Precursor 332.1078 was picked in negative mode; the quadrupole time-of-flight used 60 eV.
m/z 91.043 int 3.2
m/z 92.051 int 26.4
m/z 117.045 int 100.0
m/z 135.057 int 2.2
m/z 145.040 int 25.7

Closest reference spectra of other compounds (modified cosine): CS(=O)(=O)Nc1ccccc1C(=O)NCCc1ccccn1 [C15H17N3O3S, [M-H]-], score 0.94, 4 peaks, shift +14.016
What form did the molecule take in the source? [M-H]-
Formulas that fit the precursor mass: C16H19N3O3S (+1.1 ppm), C11H22F3N3OS2 (-1.7 ppm), C9H13F6N7 (+4.2 ppm), C9H22ClFN5O3P (+5.4 ppm), C11H25FNO5PS (-7.3 ppm); 65 CHNOPSFCl formulas within 10 ppm
Which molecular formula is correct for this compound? C16H19N3O3S
Give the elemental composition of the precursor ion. C16H18N3O3S-
Formula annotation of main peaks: 145.040 C8H5N2O-, 117.045 C7H5N2-, 92.051 C6H6N-
Please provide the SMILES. CCS(=O)(=O)Nc1ccccc1C(=O)NCCc1ccccn1
